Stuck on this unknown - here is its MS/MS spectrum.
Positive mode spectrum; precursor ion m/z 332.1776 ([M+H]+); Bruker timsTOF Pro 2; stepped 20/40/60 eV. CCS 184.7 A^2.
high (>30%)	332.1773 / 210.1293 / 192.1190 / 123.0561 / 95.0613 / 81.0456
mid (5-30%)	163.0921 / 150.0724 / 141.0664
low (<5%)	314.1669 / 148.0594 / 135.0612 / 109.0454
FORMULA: C18H22FN3O2
SMILES: O=C(CCc1cnc[nH]1)N1CCC(O)(Cc2ccccc2F)CC1
NAME: 1-{4-[(2-fluorophenyl)methyl]-4-hydroxypiperidin-1-yl}-3-(1H-imidazol-4-yl)propan-1-one
